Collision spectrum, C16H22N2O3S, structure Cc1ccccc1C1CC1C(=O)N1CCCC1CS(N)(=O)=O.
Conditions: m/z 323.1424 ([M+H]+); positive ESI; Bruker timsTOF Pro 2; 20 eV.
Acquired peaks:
BIG PEAKS (above 30% of base peak): 159.081; 165.070. MID-SIZE PEAKS (5-30%): 131.086; 141.071; 167.065; 306.116; 323.143. SMALL PEAKS (below 5%): 144.057; 148.044; 176.107.
Ion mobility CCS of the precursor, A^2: 175.3
